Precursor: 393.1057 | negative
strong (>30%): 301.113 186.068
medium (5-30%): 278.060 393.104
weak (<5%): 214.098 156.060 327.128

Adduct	[M-H]-
Candidate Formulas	C17H22N4O3S2 (-0.9 ppm), C21H21ClF2O3 (-4.4 ppm), C12H14N10O6 (+8.1 ppm), C9H25Cl2N8O3P (-8.8 ppm); 183 CHNOPSFCl formulas within 10 ppm
Formula	C17H22N4O3S2
Fragments	301.113 C15H17N4OS-
Smiles	Cc1cc(N2CCCS2(=O)=O)ccc1C(=O)Nc1nnc(C(C)(C)C)s1
Instrument	Bruker timsTOF Pro 2
Collision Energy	40 eV
Ccs	207.0
